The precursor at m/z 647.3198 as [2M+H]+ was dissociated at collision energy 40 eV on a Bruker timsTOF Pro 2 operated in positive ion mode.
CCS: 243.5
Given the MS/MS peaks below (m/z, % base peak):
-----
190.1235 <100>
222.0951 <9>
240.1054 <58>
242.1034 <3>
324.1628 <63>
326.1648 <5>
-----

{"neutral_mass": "323.1555", "formula": "C17H25NO3S", "fragments": "324.1628 C17H26NO3S+, 240.1054 C12H18NO2S+, 190.1235 C12H16NO+", "smiles": "CC(C)(C)C(=O)Nc1cccc(CS(=O)C2CCOCC2)c1", "name": "2,2-dimethyl-N-{3-[(oxane-4-sulfinyl)methyl]phenyl}propanamide"}
